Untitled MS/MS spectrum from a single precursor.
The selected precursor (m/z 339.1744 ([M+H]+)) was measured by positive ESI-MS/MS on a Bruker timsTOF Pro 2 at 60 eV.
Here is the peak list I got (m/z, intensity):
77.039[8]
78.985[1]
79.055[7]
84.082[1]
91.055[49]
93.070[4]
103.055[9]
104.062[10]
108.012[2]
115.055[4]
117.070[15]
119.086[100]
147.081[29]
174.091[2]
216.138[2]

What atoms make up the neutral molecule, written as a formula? C17H26N2O3S. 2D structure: Cc1cc(C)c(C(=O)N2CCC(CNS(C)(=O)=O)CC2)c(C)c1.
